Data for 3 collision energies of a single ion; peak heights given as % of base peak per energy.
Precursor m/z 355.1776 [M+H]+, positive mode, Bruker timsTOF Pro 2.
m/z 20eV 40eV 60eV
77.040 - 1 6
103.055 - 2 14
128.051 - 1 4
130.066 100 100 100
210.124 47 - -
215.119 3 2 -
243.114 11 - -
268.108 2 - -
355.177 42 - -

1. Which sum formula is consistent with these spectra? C19H22N4O3
2. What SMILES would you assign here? c1cc2ccccc2n1CC(=O)N1CCOCC1c1nnc(C(C)C)o1
